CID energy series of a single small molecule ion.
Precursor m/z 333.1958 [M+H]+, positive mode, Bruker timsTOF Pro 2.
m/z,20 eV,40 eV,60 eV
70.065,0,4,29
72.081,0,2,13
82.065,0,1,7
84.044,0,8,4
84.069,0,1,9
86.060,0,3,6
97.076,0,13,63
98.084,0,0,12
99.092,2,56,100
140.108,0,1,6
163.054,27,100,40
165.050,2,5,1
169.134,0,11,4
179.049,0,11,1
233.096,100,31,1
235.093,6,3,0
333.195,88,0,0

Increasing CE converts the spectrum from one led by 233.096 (C9H17N2O3S+) to one led by 99.092 (C5H11N2+).
Question: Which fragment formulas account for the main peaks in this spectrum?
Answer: 233.096 C9H17N2O3S+, 169.134 C9H17N2O+, 99.092 C5H11N2+, 98.084 C5H10N2+, 97.076 C5H9N2+, 72.081 C4H10N+, 70.065 C4H8N+
Question: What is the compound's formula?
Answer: C14H28N4O3S
Question: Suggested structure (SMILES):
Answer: CN1CCN(S(=O)(=O)N2CCC(N3CCOCC3)CC2)CC1
